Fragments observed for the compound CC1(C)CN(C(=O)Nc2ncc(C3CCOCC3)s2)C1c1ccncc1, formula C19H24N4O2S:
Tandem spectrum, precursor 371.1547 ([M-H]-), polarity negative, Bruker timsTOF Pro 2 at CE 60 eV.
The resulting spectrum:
	78.0350=17
	124.0105=9
	137.0192=8
	139.0334=6
	149.0727=32
	153.0136=11
	173.0454=7
	182.0524=100
